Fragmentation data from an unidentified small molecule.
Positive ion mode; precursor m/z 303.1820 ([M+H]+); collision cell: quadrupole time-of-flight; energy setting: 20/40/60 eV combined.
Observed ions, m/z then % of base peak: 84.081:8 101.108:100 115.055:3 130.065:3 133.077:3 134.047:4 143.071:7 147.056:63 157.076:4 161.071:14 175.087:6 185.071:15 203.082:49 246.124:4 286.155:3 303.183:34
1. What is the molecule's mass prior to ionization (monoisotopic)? 302.1743
2. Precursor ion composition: C16H23N4O2+
3. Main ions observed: 203.082 C11H11N2O2+, 185.071 C11H9N2O+, 161.071 C9H9N2O+, 147.056 C8H7N2O+, 101.108 C5H13N2+
4. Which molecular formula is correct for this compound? C16H22N4O2
5. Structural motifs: amide, secondary amine, benzene ring, piperazine, imidazole
6. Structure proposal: CC1CN(C(=O)CCCc2ccc3[nH]c(=O)[nH]c3c2)CCN1
7. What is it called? 5-[4-(3-methylpiperazin-1-yl)-4-oxobutyl]-2,3-dihydro-1H-1,3-benzodiazol-2-one
